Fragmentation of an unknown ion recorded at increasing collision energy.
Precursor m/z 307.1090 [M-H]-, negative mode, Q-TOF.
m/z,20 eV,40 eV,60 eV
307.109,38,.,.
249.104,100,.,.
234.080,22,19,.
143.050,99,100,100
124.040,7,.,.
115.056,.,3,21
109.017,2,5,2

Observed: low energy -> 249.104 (C16H13N2O-) base peak; high energy -> 143.050 (C10H7O-) base peak.
FRAGMENTS: 249.104 C16H13N2O-; 143.050 C10H7O-; 115.056 C9H7-
FORMULA: C18H16N2O3
SMILES: COc1ccc(NC(=O)COc2ccc3ccccc3c2)cn1
NAME: N-(6-methoxypyridin-3-yl)-2-(naphthalen-2-yloxy)acetamide
